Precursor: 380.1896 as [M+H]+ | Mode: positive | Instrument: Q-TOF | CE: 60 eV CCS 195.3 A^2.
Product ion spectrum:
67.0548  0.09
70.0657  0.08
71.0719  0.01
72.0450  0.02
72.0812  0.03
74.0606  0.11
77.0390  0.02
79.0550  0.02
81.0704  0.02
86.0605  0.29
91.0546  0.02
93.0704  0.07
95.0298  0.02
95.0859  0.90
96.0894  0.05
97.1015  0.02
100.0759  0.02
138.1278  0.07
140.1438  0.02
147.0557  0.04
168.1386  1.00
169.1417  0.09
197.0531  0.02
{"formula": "C18H23F2N5O2", "smiles": "FC(F)Oc1ccc(-n2nnnc2CN2CCOC3(CCCCC3)C2)cc1"}
